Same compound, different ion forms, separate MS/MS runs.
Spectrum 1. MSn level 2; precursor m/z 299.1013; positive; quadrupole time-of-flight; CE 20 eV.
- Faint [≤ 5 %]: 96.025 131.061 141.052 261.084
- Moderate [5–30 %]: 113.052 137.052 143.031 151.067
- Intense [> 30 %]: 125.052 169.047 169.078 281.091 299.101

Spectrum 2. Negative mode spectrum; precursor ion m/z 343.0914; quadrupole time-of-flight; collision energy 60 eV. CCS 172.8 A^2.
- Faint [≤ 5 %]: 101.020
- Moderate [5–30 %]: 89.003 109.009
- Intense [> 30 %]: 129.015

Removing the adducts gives 298.0940 from 299.1013 as [M+H]+; 298.0932 from 343.0914 as [M+HCOO]-.
{"formula": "C14H13F3N2O2", "fragments": "from the [M+HCOO]- precursor, 129.015 C6H3F2O-; 109.009 C6H2FO-; 89.003 C6HO-", "smiles": "c1cc(F)nc(NCC(O)COc2ccc(F)c(F)c2)c1"}
